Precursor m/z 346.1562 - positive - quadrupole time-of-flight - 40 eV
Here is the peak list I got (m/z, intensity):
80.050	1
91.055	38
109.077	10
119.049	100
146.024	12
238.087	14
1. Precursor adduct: [M+H]+
2. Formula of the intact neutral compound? C21H19N3O2
3. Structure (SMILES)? Cc1ccccc1C(=O)Nc1ccccc1C(=O)NCc1cccnc1
4. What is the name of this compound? 2-methyl-N-(2-{[(pyridin-3-yl)methyl]carbamoyl}phenyl)benzamide
